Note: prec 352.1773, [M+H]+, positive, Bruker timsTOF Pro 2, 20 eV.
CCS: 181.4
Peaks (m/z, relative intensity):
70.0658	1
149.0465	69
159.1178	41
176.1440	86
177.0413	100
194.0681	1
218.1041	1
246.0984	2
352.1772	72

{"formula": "C19H21N5O2", "smiles": "Cc1ccc(C)c(C2CCCN2C(=O)Cn2ncn3nccc3c2=O)c1", "name": "5-{2-[2-(2,5-dimethylphenyl)pyrrolidin-1-yl]-2-oxoethyl}-4H,5H-pyrazolo[1,5-d][1,2,4]triazin-4-one"}
